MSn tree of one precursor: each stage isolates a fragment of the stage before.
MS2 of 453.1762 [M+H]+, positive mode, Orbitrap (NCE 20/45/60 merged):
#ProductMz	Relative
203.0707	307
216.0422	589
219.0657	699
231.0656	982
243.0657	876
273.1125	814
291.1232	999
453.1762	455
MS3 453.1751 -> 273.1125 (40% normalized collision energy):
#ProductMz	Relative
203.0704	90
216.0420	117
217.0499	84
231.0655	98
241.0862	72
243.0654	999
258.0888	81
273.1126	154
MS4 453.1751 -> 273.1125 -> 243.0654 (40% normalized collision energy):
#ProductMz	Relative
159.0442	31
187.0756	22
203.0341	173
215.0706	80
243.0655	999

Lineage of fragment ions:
C22H29O10+ -(C6H12O6)-> C16H17O4+ -(C2H6)-> C14H11O4+
formula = C22H28O10
name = 5-O-Methylvisammioside
smiles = COc1c2c(cc3oc(C)cc(=O)c13)OC(C(C)(C)OC1OC(CO)C(O)C(O)C1O)C2
reported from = Saposhnikovia divaricata
